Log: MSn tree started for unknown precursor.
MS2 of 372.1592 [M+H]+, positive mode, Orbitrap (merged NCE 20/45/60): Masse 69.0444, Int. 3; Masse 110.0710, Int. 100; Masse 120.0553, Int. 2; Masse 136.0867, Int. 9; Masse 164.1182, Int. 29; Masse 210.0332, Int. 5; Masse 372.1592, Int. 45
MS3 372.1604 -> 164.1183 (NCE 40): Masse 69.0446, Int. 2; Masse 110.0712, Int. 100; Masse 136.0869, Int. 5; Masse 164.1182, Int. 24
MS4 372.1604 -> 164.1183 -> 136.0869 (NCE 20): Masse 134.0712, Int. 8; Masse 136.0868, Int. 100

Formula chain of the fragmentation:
C17H22N7OS+ -(C8H8N4OS)-> C9H14N3+ -(C2H4)-> C7H10N3+
Question: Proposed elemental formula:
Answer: C17H21N7OS
Question: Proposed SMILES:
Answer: Cn1cc(-c2nc(C(=O)NC3CCN(c4nccn4C)CC3)cs2)cn1
